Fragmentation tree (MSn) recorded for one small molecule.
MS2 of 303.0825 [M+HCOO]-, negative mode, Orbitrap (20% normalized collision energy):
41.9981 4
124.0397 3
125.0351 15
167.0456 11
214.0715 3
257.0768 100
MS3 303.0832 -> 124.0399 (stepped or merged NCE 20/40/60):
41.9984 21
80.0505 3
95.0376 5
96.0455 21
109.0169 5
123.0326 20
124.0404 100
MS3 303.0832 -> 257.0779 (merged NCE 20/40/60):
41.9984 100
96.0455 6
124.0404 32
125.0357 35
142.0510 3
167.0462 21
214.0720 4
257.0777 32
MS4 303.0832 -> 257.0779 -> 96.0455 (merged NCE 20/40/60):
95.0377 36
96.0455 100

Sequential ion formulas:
C11H15N2O8- -(C5H9NO6)-> C6H6NO2-
C11H15N2O8- -(CH2O2)-> C10H13N2O6-
Q: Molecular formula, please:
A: C10H14N2O6
Q: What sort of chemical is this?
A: Nucleosides, nucleotides, and analogues / Pyrimidine nucleosides
Q: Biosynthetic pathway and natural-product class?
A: Carbohydrates > Nucleosides
Q: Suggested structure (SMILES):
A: Cc1cn(C2OC(CO)C(O)C2O)c(=O)[nH]c1=O
Q: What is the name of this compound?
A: 5-Methyluridine
